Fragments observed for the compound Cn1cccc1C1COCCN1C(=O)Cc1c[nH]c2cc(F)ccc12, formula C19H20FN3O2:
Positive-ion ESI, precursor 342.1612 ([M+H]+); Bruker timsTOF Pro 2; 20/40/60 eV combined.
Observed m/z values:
ProductMz = 72.0449 86.0607 94.0656 96.0819 101.0402 124.0763 128.0508 148.0570 219.0932 243.0951 261.1032 342.1605
height = 4 46 3 3 3 23 4 100 41 3 53 3
Collision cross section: 268.9
